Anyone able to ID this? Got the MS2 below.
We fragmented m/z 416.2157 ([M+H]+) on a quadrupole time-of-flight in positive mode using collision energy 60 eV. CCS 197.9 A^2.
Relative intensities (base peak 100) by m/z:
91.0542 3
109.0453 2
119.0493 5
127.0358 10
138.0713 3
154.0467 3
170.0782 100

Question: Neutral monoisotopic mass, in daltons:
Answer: 415.2071
Question: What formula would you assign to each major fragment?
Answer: 170.0782 C9H10F2N+, 127.0358 C7H5F2+, 119.0493 C8H7O+, 91.0542 C7H7+
Question: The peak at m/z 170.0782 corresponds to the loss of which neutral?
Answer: C14H18N2O2
Question: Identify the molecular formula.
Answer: C23H27F2N3O2
Question: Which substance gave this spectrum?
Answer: 2-(2,6-difluorophenyl)-2-(dimethylamino)-N-{[3-(piperidine-1-carbonyl)phenyl]methyl}acetamide
Question: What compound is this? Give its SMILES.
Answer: CN(C)C(C(=O)NCc1cccc(C(=O)N2CCCCC2)c1)c1c(F)cccc1F
